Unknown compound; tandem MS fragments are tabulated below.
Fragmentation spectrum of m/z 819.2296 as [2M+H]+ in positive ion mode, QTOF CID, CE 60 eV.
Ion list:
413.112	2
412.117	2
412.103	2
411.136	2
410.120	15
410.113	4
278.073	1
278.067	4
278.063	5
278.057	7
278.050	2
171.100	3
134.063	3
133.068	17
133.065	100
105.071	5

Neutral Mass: 409.1096
Precursor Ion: C42H39N6O8S2+
Fragments: 133.065 C9H9O+; 105.071 C8H9+
Formula: C21H19N3O4S
Rdbe: 14
Groups: amide; sulfonamide; benzene ring; pyridine
Smiles: c12ccccc1C(NC(=O)c1ccc(S(=O)(=O)Nc3ccncc3)cc1)CCO2
